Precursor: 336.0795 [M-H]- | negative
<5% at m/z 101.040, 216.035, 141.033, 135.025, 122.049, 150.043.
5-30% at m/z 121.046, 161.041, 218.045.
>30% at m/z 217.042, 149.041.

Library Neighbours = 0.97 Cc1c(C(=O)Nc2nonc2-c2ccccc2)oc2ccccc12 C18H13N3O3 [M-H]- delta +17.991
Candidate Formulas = C8H21FN3O6PS (-1.5 ppm), C18H12FN3O3 (+1.5 ppm), C16H9F2N7 (-5.9 ppm); 84 CHNOPSFCl formulas within 10 ppm
Formula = C18H12FN3O3
Fragments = 161.041 C10H6FO-, 149.041 C9H6FO-, 121.046 C8H6F-, 101.040 C8H5-
Rdbe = 14
Smiles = Cc1c(C(=O)Nc2nonc2-c2ccccc2)oc2ccc(F)cc12
Instrument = Bruker timsTOF Pro 2
Collision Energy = 40 eV
Ccs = 177.6
